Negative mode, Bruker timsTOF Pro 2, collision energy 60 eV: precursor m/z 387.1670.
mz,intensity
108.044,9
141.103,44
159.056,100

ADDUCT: [M+HCOO]-
CANDIDATE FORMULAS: C18H22N4O3 (-1.1 ppm), C11H22N10OS (-3.2 ppm), C18H25ClF2N2 (+4.0 ppm), C12H28Cl2N6O (-4.0 ppm), C15H25F3O5 (+9.9 ppm); 49 CHNOPSFCl formulas within 10 ppm
FORMULA: C18H22N4O3
FRAGMENTS: 159.056 C9H7N2O-, 141.103 C7H13N2O-, 108.044 C6H6NO-
GROUPS: amide; benzene ring; piperidine; pyrimidine
SMILES: Cc1cccc2c(=O)n(CC(=O)N3CC(C(N)=O)CCC3C)cnc12
NAME: 6-methyl-1-[2-(8-methyl-4-oxo-3,4-dihydroquinazolin-3-yl)acetyl]piperidine-3-carboxamide
